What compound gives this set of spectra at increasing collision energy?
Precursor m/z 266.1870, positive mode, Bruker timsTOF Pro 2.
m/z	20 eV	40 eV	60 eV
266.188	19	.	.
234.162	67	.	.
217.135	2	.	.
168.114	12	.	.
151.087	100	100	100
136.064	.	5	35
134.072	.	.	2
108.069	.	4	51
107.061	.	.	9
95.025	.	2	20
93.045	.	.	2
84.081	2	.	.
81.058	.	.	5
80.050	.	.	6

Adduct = [M+H]+
Fragments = 234.162 C13H20N3O+; 168.114 C8H14N3O+; 151.087 C8H11N2O+; 136.064 C7H8N2O+; 108.069 C6H8N2+; 95.025 C4H3N2O+
Formula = C14H23N3O2
Smiles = C1(NC(=O)c2cc(C(C)(C)C)n[nH]2)CCC1COC
